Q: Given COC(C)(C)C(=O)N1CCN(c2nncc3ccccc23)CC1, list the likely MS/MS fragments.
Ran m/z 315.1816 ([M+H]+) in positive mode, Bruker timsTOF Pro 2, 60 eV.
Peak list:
{73.065, 1.00} = C4H9O+
{102.035, 0.04}
{104.050, 0.08}
{116.050, 0.08}
{117.057, 0.05}
{128.050, 0.05}
{129.046, 0.16} = C8H5N2+
{131.061, 0.20} = C8H7N2+
{143.060, 0.05} = C9H7N2+
{145.077, 0.07}
{146.072, 0.13} = C8H8N3+
{158.072, 0.09} = C9H8N3+
{170.072, 0.09} = C10H8N3+
{172.087, 0.63} = C10H10N3+
{198.103, 0.16} = C12H12N3+
{215.129, 0.10} = C12H15N4+
Collision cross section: 168.4
